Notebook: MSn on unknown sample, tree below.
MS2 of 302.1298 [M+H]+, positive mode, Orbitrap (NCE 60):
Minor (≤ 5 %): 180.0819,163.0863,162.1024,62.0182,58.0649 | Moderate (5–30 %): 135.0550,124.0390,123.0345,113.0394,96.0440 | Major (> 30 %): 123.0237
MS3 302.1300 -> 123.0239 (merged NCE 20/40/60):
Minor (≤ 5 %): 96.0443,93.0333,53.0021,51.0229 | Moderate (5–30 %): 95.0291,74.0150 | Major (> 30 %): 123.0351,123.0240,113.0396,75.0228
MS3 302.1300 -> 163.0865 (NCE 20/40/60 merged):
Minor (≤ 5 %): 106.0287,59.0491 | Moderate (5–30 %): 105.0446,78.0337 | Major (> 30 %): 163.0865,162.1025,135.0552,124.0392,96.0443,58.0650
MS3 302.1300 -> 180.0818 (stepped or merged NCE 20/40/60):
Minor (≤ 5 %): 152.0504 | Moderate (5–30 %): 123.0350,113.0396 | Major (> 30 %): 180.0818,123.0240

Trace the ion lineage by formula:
C16H17FN3O2+ -(C9H13N3O)-> C7H4FO+
C16H17FN3O2+ -(C7H6FNO)-> C9H11N2O+
C16H17FN3O2+ -(C6H6N2O)-> C10H11FNO+
1. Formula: C16H16FN3O2
2. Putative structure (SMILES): O=C(NCCCNC(=O)c1ccccn1)c1ccc(F)cc1
